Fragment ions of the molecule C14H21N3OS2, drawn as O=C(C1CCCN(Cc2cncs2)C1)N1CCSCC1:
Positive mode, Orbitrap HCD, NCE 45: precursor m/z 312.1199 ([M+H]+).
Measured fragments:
<5%: 82.065 [C5H8N+],104.053 [C4H10NS+],141.048 [C6H9N2S+],166.032 [C8H8NOS+],213.106 [C10H17N2OS+]
5-30%: 110.060 [C6H8NO+],130.032 [C5H8NOS+],227.122 [C11H19N2OS+],312.120 [C14H22N3OS2+]
>30%: 98.006 [C4H4NS+],181.080 [C9H13N2S+],209.075 [C10H13N2OS+]
